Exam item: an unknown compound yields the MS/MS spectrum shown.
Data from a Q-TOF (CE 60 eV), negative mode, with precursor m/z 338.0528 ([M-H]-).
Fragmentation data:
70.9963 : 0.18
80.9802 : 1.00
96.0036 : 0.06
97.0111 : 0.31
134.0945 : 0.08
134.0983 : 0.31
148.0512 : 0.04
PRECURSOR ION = C15H16NO4S2-
FORMULA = C15H17NO4S2
SMILES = c1(C)cc(S(=O)(=O)N(C)c2cccc(C)c2C)sc1C(=O)O
NAME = 5-[(2,3-dimethylphenyl)(methyl)sulfamoyl]-3-methylthiophene-2-carboxylic acid
